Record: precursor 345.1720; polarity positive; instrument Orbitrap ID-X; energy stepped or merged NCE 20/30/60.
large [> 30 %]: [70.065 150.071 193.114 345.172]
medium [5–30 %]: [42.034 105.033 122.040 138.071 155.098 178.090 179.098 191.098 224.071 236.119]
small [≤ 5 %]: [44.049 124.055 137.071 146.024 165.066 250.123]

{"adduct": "[M+H]+", "formula": "C18H21FN4O2", "smiles": "CC(=NNC(=O)CN1CCN(c2ccc(F)cc2)CC1)c1ccco1"}
